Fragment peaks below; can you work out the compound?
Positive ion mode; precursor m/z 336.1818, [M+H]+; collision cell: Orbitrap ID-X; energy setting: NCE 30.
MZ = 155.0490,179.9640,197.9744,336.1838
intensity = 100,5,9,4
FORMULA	C19H21N5O
SMILES	c1ccc2cccc(C(=O)N3CCN(c4nnc(C)n4C)CC3)c2c1
